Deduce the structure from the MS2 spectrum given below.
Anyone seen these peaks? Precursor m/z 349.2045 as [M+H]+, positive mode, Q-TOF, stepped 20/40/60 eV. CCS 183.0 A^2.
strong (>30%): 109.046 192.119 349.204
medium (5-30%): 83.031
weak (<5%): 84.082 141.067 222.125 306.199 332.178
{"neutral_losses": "H3N (ammonia) to 332.178", "formula": "C18H25FN4O2", "groups": "amide; tertiary amine; urea; benzene ring; piperidine; pyrrolidine; aryl fluoride", "smiles": "NC(=O)N1CCC(NC(=O)C2CCCCN2Cc2ccc(F)cc2)C1"}
